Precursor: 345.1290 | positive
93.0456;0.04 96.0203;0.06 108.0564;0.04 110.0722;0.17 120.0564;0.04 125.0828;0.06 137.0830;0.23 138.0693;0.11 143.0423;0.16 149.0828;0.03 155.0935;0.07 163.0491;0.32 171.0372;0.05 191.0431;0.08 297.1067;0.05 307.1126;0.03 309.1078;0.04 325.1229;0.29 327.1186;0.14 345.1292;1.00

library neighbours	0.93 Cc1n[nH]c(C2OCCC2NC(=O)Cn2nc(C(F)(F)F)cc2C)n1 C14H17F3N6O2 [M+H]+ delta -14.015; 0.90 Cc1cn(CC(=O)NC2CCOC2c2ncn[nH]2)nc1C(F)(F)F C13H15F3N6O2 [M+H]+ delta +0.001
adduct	[M+H]+
neutral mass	344.1209
candidate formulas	C9H25N6O2PS2 (-0.2 ppm), C13H15F3N6O2 (+2.5 ppm), C15H21F5OS (-4.7 ppm), C13H21ClN6OS (+9.1 ppm); 82 CHNOPSFCl formulas within 10 ppm
formula	C13H15F3N6O2
precursor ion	C13H16F3N6O2+
fragments	327.1186 C13H14F3N6O+, 325.1229 C13H15F2N6O2+, 309.1078 C13H12F3N6+, 297.1067 C12H12F3N6+, 191.0431 C7H6F3N2O+
smiles	Cc1cc(C(F)(F)F)nn1CC(=O)NC1CCOC1c1ncn[nH]1
name	2-[5-methyl-3-(trifluoromethyl)-1H-pyrazol-1-yl]-N-[(2R,3S)-2-(1H-1,2,4-triazol-5-yl)oxolan-3-yl]acetamide
instrument	Bruker timsTOF Pro 2
collision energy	20/40/60 eV combined
ccs	168.0
